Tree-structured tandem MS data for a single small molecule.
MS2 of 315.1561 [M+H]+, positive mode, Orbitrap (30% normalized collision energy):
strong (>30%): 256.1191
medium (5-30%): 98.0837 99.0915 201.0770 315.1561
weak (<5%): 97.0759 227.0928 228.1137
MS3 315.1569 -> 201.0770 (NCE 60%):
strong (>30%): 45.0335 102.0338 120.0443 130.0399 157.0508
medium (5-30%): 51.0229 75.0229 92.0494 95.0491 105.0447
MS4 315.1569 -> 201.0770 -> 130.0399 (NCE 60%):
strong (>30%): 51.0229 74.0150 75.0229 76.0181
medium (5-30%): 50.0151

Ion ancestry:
C15H19N6O2+ -(C5H10N2O)-> C10H9N4O+ -(C3H5NO)-> C7H4N3+
Formula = C15H18N6O2
Smiles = CNC(=O)CN1CCN(C(=O)c2nnc3ccccc3n2)CC1
Name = 2-[4-(1,2,4-benzotriazine-3-carbonyl)piperazin-1-yl]-N-methylacetamide
